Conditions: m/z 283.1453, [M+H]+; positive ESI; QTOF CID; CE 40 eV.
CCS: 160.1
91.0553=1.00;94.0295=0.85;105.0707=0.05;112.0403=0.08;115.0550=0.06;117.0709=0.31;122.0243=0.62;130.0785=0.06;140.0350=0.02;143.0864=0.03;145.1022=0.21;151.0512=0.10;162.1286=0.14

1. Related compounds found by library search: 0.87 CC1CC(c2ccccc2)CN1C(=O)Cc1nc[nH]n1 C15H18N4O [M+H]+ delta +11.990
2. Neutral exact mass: 282.1368
3. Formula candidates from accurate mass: C9H20ClFN6O (+3.2 ppm), C17H18N2O2 (+4.2 ppm), C14H22N2O2S (-7.7 ppm); 23 CHNOPSFCl formulas within 10 ppm
4. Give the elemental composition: C17H18N2O2
5. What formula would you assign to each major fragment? 162.1286 C11H16N+; 151.0512 C7H7N2O2+; 145.1022 C11H13+; 122.0243 C6H4NO2+; 117.0709 C9H9+; 115.0550 C9H7+; 94.0295 C5H4NO+; 91.0553 C7H7+
6. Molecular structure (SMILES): O=C(c1ncccc1O)N1CCCC1Cc1ccccc1
